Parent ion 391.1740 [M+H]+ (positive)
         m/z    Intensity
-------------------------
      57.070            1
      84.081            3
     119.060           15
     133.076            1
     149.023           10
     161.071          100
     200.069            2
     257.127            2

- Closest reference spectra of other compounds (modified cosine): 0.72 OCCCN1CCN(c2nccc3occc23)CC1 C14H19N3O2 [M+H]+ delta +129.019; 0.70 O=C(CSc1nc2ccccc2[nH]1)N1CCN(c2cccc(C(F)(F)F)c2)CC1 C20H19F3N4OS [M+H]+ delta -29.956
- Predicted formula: C20H21F3N4O
- Assign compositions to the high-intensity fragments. 161.071 C9H9N2O+, 119.060 C7H7N2+
- Which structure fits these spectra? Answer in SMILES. O=c1[nH]c2ccccc2n1CCN1CCN(c2cccc(C(F)(F)F)c2)CC1
- Name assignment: Flibanserin
- Which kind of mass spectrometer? Orbitrap ID-X
- CE: 45% (normalized)
